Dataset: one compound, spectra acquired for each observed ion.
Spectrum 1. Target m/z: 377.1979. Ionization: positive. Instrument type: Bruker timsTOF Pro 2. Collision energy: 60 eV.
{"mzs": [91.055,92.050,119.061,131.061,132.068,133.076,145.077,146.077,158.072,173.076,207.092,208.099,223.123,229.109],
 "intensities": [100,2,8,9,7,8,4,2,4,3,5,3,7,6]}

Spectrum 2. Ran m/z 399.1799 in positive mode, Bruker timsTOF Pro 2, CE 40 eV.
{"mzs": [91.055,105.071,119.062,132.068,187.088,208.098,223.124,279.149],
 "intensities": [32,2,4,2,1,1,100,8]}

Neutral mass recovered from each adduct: 376.1906 from 377.1979 as [M+H]+; 376.1907 from 399.1799 as [M+Na]+.
{"formula": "C22H24N4O2", "fragments": "from the [M+H]+ precursor, 229.109 C12H13N4O+; 223.123 C15H15N2+; 207.092 C14H11N2+; 158.072 C9H8N3+; 91.055 C7H7+", "smiles": "CCc1nc(CN2CC(C)C(=O)N(Cc3ccccc3)c3ccccc32)no1"}
